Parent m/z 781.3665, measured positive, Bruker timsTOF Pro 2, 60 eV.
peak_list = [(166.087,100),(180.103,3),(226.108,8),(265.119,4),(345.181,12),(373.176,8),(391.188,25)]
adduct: [2M+H]+
formula: C20H26N2O6
fragments: 391.188 C20H27N2O6+; 345.181 C19H25N2O4+; 166.087 C9H12NO2+
smiles: COc1ccc(N2CC(C(=O)NC3CCC(C(=O)O)CC3)CC2=O)cc1OC
